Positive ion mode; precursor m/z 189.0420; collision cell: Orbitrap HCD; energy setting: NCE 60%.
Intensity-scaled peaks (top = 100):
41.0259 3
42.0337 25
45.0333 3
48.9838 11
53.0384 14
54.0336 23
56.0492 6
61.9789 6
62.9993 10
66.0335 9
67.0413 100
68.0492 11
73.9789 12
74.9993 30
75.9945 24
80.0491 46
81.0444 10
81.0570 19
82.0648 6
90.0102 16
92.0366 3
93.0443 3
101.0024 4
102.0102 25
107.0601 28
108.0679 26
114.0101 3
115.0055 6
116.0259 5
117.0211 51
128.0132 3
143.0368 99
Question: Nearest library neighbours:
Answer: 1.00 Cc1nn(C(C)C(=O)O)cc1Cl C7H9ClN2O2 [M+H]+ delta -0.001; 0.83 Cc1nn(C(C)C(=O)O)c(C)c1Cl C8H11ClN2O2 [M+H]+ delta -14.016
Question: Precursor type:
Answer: [M+H]+
Question: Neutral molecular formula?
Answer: C7H9ClN2O2
Question: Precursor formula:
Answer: C7H10ClN2O2+
Question: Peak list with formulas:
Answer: 143.0368 C6H8ClN2+, 117.0211 C4H6ClN2+, 115.0055 C4H4ClN2+, 108.0679 C6H8N2+, 107.0601 C6H7N2+, 81.0444 C4H5N2+, 66.0335 C4H4N+, 45.0333 C2H5O+
Question: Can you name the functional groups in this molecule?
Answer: carboxylic acid, pyrazole, aryl chloride
Question: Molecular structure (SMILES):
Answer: Cc1c(Cl)cnn1C(C)C(=O)O
